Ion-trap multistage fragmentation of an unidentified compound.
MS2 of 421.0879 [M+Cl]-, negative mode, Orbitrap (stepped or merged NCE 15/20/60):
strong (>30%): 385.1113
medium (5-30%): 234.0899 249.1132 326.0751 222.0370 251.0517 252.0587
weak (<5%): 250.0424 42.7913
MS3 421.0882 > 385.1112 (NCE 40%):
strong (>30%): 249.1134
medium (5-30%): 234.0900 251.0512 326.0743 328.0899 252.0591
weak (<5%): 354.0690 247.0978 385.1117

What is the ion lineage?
C22H18ClN4OS- -(ClH)-> C22H17N4OS-
Formula: C22H18N4OS
Smiles: CNC(=O)c1ccccc1Sc1ccc2c(C=Cc3ccccn3)n[nH]c2c1
Name: Axitinib
